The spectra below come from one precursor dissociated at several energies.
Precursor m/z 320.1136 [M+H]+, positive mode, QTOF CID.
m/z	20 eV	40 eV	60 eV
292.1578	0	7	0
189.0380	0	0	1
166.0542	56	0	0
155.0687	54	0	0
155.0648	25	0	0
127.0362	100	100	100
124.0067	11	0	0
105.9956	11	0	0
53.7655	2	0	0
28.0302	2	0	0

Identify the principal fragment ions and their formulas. 166.0542 C5H12NO3S+; 127.0362 C7H5F2+; 124.0067 C2H6NO3S+; 105.9956 C2H4NO2S+
Deduce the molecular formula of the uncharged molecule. C14H19F2NO3S
Predicted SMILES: O=S(=O)(CC(=O)NC(CC)c1cc(F)ccc1F)C(C)C
